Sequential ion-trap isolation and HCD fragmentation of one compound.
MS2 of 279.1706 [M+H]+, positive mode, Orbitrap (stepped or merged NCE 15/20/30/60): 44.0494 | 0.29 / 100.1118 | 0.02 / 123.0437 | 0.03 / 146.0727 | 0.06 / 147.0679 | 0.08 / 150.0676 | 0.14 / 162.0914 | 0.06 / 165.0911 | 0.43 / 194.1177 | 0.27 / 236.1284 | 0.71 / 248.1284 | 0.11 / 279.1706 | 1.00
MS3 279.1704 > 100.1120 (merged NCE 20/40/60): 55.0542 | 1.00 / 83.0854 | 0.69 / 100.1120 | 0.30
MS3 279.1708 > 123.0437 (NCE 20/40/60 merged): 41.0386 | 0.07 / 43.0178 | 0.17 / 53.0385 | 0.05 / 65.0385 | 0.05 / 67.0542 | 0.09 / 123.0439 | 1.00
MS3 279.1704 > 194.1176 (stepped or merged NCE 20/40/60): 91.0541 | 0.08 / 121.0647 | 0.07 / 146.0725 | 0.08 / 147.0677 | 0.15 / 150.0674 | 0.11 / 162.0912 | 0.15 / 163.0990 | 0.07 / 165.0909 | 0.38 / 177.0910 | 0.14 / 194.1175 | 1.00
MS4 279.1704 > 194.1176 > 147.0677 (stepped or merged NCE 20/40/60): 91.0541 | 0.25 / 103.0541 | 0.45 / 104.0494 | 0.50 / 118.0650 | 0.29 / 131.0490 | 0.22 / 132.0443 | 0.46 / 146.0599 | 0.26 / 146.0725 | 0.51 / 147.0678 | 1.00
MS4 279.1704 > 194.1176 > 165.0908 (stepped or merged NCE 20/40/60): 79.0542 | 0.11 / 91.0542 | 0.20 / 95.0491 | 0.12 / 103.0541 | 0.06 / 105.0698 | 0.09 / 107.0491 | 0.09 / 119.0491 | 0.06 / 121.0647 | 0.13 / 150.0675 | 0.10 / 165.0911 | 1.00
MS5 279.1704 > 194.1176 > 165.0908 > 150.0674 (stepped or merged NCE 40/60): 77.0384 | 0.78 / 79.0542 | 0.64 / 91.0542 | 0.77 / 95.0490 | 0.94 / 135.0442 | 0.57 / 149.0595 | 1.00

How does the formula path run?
C15H23N2O3+ -(C8H16N2O)-> C7H7O2+
C15H23N2O3+ -(C4H7NO)-> C11H16NO2+ -(C2H7O)-> C9H9NO+
C15H23N2O3+ -(C4H7NO)-> C11H16NO2+ -(CH3N)-> C10H13O2+ -(CH3)-> C9H10O2+
- What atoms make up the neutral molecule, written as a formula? C15H22N2O3
- Which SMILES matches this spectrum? c1(OC)cc2c(cc1OC)CN(C(=O)CCNC)CC2
